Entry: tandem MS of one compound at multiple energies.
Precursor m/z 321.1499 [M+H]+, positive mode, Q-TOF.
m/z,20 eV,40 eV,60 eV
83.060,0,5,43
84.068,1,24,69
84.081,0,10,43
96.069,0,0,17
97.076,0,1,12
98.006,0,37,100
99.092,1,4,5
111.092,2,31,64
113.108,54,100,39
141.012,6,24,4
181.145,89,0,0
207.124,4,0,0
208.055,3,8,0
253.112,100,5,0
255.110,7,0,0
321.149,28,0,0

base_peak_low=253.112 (C11H17N4OS+); base_peak_high=98.006 (C4H4NS+)
FORMULA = C14H20N6OS
SMILES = CCN1CCN(C(=O)NCc2cscn2)CC1c1ncc[nH]1
